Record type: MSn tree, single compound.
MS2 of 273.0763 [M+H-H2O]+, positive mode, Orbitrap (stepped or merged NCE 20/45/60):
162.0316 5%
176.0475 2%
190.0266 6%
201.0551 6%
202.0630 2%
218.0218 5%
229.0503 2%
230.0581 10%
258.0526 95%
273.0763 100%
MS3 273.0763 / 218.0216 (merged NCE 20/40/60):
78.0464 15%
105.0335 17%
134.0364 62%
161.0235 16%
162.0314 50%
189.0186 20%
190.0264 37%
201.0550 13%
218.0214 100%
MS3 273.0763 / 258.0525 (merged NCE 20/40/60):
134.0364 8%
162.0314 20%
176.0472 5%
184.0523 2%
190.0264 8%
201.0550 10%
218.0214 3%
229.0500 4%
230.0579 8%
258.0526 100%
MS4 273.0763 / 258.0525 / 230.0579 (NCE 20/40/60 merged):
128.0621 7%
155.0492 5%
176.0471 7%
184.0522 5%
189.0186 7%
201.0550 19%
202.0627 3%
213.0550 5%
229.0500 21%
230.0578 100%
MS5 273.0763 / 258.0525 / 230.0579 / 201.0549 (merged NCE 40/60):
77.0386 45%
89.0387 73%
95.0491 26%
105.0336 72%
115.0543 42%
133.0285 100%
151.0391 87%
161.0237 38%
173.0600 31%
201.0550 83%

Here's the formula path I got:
C15H13O5+, minus C4H7 gives C11H6O5+
C15H13O5+, minus CH3 gives C14H10O5+, minus CO gives C13H10O4+, minus CHO gives C12H9O3+
Provide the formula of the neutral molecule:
C15H14O6
NP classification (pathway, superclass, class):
Polyketides > Naphthalenes
Identify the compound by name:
O8-Demethylfonsecin B
Candidate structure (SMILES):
COc1cc(O)cc2cc3c(c(O)c12)C(=O)CC(C)(O)O3
